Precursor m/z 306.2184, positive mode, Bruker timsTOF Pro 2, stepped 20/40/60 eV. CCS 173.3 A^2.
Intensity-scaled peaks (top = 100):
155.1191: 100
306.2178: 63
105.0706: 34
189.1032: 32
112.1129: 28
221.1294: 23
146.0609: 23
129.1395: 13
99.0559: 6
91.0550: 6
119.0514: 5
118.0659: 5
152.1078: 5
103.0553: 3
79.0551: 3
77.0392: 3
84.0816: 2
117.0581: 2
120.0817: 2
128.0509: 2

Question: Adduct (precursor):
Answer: [M+H]+
Question: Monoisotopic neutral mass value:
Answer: 305.2103
Question: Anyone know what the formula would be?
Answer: C17H27N3O2
Question: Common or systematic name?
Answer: 3-{[2-(methoxymethyl)phenyl]methyl}-1-[2-(piperidin-1-yl)ethyl]urea
Question: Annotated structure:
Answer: COCc1ccccc1CNC(=O)NCCN1CCCCC1
